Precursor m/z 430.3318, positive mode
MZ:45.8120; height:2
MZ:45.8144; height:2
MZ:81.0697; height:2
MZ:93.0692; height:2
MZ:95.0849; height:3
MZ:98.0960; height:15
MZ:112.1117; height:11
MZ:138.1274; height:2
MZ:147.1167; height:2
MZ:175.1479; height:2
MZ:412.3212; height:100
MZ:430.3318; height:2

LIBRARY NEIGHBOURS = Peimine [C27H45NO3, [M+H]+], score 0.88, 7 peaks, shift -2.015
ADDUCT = [M+H]+
FORMULA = C27H43NO3
SMILES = CC1CCC2N(C1)CC1C3CC4C(CC(=O)C5CC(O)CCC54C)C3CCC1C2(C)O
MAIN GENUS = Fritillaria
INSTRUMENT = Orbitrap ID-X
COLLISION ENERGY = NCE 60%
